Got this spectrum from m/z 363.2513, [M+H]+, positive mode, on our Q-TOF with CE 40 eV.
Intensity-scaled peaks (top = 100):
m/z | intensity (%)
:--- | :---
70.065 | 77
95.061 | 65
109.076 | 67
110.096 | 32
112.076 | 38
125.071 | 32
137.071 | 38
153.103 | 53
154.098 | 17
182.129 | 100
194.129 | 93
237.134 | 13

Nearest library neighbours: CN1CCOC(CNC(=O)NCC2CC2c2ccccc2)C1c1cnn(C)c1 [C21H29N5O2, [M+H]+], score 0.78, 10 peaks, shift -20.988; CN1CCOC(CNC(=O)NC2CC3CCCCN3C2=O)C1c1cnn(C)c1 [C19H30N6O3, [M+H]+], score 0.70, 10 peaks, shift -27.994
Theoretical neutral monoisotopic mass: 362.2430
Give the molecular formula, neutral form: C18H30N6O2
Q: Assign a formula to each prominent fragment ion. 194.129 C10H16N3O+; 182.129 C9H16N3O+; 153.103 C8H13N2O+; 137.071 C7H9N2O+; 112.076 C6H10NO+; 109.076 C6H9N2+; 95.061 C5H7N2+; 70.065 C4H8N+
Annotation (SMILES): CN1CCOC(CNC(=O)NCC2CCN2C2CC2)C1c1cnn(C)c1
